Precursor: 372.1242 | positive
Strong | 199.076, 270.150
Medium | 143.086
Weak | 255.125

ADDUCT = [M+Na]+
FORMULA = C18H23NO4S
SMILES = CCc1ccc(-c2ccc(C(=O)N(C)C(C)CS(C)(=O)=O)o2)cc1
INSTRUMENT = Bruker timsTOF Pro 2
COLLISION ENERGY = 40 eV
CCS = 195.8
